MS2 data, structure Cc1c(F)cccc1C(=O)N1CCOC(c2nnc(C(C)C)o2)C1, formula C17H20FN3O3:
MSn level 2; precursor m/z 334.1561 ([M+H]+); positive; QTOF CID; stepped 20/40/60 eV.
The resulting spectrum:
83.030,7%
109.046,53% = C7H6F+
137.041,100% = C8H6FO+
180.083,3% = C10H11FNO+
334.157,30% = C17H21FN3O3+
